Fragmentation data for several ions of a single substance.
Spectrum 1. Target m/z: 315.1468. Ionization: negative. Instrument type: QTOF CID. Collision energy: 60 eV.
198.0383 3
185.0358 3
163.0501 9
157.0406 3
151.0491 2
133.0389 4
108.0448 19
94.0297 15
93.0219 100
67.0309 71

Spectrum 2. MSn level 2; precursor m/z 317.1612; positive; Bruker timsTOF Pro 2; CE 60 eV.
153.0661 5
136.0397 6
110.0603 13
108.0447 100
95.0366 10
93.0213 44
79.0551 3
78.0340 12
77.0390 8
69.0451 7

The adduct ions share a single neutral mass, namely 316.1541 from 315.1468 as [M-H]-; 316.1539 from 317.1612 as [M+H]+.
- Formula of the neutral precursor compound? C16H20N4O3
- Which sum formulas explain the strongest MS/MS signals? from the [M-H]- precursor, 163.0501 C8H7N2O2-; 133.0389 C7H5N2O-; 108.0448 C6H6NO-; 94.0297 C5H4NO-; 67.0309 C3H3N2-
- What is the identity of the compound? rac-N-[(1R,2R)-2-hydroxy-4-[(1H-imidazol-1-yl)methyl]cyclopentyl]-5-methoxypyridine-3-carboxamide
- Elucidated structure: O=C(NC1CC(Cn2ccnc2)CC1O)c1cncc(OC)c1
